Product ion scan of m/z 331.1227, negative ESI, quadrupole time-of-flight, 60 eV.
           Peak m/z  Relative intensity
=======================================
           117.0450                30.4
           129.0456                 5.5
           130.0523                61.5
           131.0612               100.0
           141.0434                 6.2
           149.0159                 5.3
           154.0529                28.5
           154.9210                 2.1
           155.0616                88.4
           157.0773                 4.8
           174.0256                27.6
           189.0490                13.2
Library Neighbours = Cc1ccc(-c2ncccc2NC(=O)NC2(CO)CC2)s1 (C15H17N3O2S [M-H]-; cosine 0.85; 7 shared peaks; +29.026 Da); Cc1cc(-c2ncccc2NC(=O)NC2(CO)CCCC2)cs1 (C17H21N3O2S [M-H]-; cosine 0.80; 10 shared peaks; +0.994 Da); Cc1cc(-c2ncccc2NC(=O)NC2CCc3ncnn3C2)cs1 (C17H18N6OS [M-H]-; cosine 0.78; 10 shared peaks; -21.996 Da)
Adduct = [M-H]-
Formula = C16H20N4O2S
Precursor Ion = C16H19N4O2S-
Fragments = 189.0490 C10H9N2S-; 174.0256 C9H6N2S-
Smiles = n1cccc(NC(=O)NC(C)C(=O)N(C)C)c1-c1ccc(C)s1
